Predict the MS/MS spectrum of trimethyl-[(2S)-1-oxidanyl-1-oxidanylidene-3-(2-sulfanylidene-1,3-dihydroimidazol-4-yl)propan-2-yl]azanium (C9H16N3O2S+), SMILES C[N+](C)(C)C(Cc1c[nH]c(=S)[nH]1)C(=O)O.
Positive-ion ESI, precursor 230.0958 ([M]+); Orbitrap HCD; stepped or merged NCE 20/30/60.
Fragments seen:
<pre>
41.038 | 0.020,
42.034 | 0.027,
60.081 | 0.300,
67.041 | 0.085,
68.049 | 0.183,
69.057 | 0.260,
83.060 | 0.028,
86.006 | 0.030,
94.052 | 0.032,
100.021 | 0.099,
127.032 | 1.000,
185.098 | 0.021,
186.106 | 0.495,
230.096 | 0.111
</pre>
